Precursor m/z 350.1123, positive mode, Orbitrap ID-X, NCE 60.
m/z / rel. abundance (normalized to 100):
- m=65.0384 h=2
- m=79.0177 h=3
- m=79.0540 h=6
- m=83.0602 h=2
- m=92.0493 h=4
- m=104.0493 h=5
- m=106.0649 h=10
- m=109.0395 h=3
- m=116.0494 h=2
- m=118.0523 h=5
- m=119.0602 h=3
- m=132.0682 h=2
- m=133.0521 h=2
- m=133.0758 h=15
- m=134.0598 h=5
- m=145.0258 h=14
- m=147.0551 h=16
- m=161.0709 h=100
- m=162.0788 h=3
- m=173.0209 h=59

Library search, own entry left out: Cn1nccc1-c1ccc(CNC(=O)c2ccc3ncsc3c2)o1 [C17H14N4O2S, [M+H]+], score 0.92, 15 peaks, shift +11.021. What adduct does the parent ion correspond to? [M+H]+. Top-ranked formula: C17H14F3N3O2. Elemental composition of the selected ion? C17H15F3N3O2+. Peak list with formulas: 173.0209 C8H4F3O+, 161.0709 C9H9N2O+, 147.0551 C8H7N2O+. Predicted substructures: amide, benzene ring, furan, pyrazole, trifluoromethyl. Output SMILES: Cn1nccc1-c1ccc(CNC(=O)c2ccccc2C(F)(F)F)o1.
